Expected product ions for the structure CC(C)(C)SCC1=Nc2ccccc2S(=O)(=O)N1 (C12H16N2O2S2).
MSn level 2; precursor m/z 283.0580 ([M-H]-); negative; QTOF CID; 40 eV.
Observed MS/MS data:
116.0376 / 491
117.0453 / 476
122.0068 / 33
130.0533 / 200
132.0327 / 364
136.0225 / 74
156.0125 / 43
161.0179 / 498
165.9960 / 24
180.0001 / 57
181.0076 / 569
194.0156 / 1000
224.9791 / 80
225.9874 / 969
226.9951 / 752
283.0573 / 90
Ion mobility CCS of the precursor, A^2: 162.5
